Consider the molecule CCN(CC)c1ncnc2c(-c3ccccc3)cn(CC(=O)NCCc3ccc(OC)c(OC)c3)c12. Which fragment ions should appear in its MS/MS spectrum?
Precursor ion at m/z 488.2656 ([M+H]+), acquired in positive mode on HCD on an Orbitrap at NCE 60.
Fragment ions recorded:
70.0648  220 | 72.0804  224 | 165.0906  179 | 181.0756  199 | 208.0873  112 | 223.1107  121 | 224.1186  170 | 237.1140  450 | 249.1137  442 | 250.1214  613 | 251.0932  158 | 251.1293  730 | 263.1034  116 | 267.1603  182 | 277.1090  396 | 279.1244  333 | 279.1608  999 | 307.1551  125 | 308.1508  143 | 472.2345  218
